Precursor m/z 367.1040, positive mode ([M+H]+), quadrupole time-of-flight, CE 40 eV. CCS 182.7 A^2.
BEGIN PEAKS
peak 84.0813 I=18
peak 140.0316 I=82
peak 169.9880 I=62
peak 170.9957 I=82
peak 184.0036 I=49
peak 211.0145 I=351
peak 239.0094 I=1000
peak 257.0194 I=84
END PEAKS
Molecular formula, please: C16H16F2N4O2S. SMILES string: CCN(C(=O)c1csc(Nc2cc(F)cc(F)c2)n1)C1CCNC1=O. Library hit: 2-[(3,5-difluorophenyl)amino]-N-ethyl-N-(2-oxopyrrolidin-3-yl)-1,3-thiazole-4-carboxamide.
